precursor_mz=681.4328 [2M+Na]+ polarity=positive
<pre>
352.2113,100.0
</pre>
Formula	C18H27N5O
Smiles	N#CCCn1ccc(NC(=O)N2CCCC3(CCCCC3)CC2)n1
Instrument	Bruker timsTOF Pro 2
Collision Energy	40 eV
Ccs	262.5
